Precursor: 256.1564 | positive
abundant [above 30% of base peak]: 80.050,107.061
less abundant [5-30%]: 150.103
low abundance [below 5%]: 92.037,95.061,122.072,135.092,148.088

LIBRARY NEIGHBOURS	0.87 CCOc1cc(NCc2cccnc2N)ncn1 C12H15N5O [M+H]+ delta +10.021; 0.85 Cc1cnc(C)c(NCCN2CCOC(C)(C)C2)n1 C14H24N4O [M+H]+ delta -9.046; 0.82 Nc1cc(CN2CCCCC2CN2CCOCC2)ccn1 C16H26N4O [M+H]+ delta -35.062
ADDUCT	[M+H]+
CANDIDATE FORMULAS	C11H18FN5O (-1.6 ppm), C14H17N5 (+2.9 ppm), C10H23ClFN3O (-8.8 ppm); 9 CHNOPSFCl formulas within 10 ppm
FORMULA	C14H17N5
FRAGMENTS	150.103 C8H12N3+; 122.072 C6H8N3+; 107.061 C6H7N2+; 92.037 C5H4N2+; 80.050 C5H6N+
RDBE	9
GROUPS	pyridine; pyrimidine
SMILES	Nc1cccc(CNc2ncnc3c2CCCC3)n1
INSTRUMENT	Bruker timsTOF Pro 2
COLLISION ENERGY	60 eV
CCS	161.1
